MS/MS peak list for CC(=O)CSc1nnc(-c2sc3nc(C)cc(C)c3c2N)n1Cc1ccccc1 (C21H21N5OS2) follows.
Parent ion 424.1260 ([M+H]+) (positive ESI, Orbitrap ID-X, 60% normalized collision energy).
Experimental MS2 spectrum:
strong, over 30%: 91.0542 [C7H7+] | medium, 5 to 30%: 290.0532 [C12H12N5S2+], 204.0591 [C10H10N3S+], 229.0670, 203.0513 | weak, up to 5%: 65.0385, 333.0713 [C14H15N5OS2+], 248.0312, 291.0610, 258.0810 [C12H12N5S+], 189.0483 [C10H9N2S+], 230.0748 [C12H12N3S+]
